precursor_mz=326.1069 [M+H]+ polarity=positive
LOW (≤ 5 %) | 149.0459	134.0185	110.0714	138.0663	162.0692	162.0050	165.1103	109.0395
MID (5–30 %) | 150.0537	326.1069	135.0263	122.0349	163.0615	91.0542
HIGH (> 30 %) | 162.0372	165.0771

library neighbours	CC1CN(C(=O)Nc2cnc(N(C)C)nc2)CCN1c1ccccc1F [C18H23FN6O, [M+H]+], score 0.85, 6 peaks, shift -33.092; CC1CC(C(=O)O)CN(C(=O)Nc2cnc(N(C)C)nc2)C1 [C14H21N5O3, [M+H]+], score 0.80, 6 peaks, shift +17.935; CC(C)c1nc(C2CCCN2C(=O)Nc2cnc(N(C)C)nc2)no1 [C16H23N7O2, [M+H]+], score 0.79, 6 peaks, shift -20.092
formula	C16H15N5OS
groups	amide, benzene ring, thiazole, pyrimidine
smiles	CN(C)c1ncc(NC(=O)c2nc(-c3ccccc3)cs2)cn1
instrument	Orbitrap ID-X
collision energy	merged NCE 20/30/60
